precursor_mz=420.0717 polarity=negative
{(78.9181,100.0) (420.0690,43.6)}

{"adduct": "[M-H]-", "formula": "C22H20BrN3O", "precursor_ion": "C22H19BrN3O-", "class": "Organoheterocyclic compounds > Dihydroisoquinolines", "smiles": "c12ccccc1c1c(cc2)C(NNC(=O)c2ccc(Br)cc2)=NC(C)(C)C1", "name": "4-bromo-N'-(2,2-dimethyl-1,2-dihydrobenzo[f]isoquinolin-4-yl)benzohydrazide", "instrument": "Orbitrap ID-X", "collision_energy": "NCE 20/45/60 merged"}
